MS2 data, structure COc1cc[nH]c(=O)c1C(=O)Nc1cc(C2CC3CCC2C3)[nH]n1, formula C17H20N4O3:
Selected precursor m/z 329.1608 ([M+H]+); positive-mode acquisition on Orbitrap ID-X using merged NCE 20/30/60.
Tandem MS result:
mz:329.161 int:37 (C17H21N4O3+), mz:311.151 int:3 (C17H19N4O2+), mz:178.134 int:50 (C10H16N3+), mz:170.045 int:100, mz:152.034 int:39 (C7H6NO3+), mz:95.086 int:5 (C7H11+), mz:84.056 int:3 (C3H6N3+), mz:56.050 int:4
